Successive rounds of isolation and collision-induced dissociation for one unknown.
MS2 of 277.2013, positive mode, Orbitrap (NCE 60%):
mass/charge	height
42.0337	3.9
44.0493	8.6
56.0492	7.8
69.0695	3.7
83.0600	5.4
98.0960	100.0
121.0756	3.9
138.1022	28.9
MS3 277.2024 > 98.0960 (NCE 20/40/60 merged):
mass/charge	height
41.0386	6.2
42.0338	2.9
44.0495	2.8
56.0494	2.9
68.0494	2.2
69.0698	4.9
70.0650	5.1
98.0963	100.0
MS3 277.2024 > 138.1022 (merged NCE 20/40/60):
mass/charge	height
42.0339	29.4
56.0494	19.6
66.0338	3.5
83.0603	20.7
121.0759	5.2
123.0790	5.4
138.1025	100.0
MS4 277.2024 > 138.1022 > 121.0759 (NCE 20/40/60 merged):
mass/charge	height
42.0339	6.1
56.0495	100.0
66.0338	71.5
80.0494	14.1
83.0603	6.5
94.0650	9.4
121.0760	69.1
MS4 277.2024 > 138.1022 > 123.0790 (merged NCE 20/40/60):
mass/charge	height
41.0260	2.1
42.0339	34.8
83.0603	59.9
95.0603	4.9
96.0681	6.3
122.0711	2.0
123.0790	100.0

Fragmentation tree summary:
C15H25N4O+ -(C9H13N3O)-> C6H12N+
C15H25N4O+ -(C8H13NO)-> C7H12N3+ -(H3N)-> C7H9N2+
C15H25N4O+ -(C8H13NO)-> C7H12N3+ -(CH3)-> C6H9N3+
{"adduct": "[M+H]+", "formula": "C15H24N4O", "smiles": "CCc1nc(C)cc(NCC2CCN(C(C)=O)CC2)n1"}
